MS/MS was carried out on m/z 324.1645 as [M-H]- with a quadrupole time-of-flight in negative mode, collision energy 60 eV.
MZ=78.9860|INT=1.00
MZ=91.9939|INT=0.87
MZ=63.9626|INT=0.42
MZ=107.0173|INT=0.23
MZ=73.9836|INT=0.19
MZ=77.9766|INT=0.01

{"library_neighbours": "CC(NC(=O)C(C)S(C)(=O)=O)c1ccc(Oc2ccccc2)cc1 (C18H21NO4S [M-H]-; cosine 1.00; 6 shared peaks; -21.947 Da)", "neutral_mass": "325.1712", "candidate_formulas": "C17H27NO3S (+1.9 ppm), C18H20FN5 (+4.6 ppm), C14H23N5O4 (-9.9 ppm); 26 CHNOPSFCl formulas within 10 ppm", "formula": "C17H27NO3S", "smiles": "CC(C)c1ccc(C(NC(=O)C(C)S(C)(=O)=O)C(C)C)cc1"}
